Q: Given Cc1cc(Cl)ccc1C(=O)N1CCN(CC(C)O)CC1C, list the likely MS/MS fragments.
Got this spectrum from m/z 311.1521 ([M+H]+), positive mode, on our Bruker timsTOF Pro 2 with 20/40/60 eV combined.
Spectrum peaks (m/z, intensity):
strong (>30%): 153.011 125.016 311.153
medium (5-30%): 89.039 141.139 99.000
weak (<5%): 211.053
